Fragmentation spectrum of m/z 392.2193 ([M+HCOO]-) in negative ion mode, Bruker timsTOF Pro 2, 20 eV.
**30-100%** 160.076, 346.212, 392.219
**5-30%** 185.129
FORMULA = C19H29N3O3
FRAGMENTS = 346.212 C19H28N3O3-, 185.129 C9H17N2O2-, 160.076 C10H10NO-
NEUTRAL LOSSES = CH2O2 (formic acid from the adduct) to 346.212
GROUPS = amide; urea; benzene ring
SMILES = CNC(=O)c1cccc(CCNC(=O)NCC2CC(C)OC(C)C2)c1
